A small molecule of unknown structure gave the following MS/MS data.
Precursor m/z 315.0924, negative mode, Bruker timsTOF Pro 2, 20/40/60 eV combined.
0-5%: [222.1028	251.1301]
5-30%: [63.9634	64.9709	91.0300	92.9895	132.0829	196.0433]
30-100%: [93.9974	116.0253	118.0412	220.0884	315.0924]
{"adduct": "[M-H]-", "formula": "C15H16N4O2S", "groups": "nitrile, sulfonamide, benzene ring, pyridine", "smiles": "C(Nc1ccc(C#N)cn1)c1ccc(CS(=O)(=O)NC)cc1", "name": "1-(4-{[(5-cyanopyridin-2-yl)amino]methyl}phenyl)-N-methylmethanesulfonamide"}
